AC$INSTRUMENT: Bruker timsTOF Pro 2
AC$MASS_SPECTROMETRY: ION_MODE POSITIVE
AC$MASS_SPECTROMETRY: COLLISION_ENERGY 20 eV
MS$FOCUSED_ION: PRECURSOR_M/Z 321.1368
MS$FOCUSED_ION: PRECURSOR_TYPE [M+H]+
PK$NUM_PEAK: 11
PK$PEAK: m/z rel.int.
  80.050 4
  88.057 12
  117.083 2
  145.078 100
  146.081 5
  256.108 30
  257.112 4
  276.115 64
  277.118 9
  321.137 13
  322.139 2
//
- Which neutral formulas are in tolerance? C15H17FN4O3 (+3.3 ppm), C12H22Cl2N6 (+3.8 ppm), C15H25FO2S2 (+4.8 ppm), C18H16N4O2 (+6.9 ppm), C15H20ClF3N2 (+8.8 ppm); 49 CHNOPSFCl formulas within 10 ppm
- Which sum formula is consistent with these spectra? C15H17FN4O3
- Can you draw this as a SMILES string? O=C(N)C1CC(F)CN1CC(=O)N1CC(=O)Nc2ccccc21
- Title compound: (2S,4R)-4-fluoro-1-[2-oxo-2-(3-oxo-1,2,3,4-tetrahydroquinoxalin-1-yl)ethyl]pyrrolidine-2-carboxamide
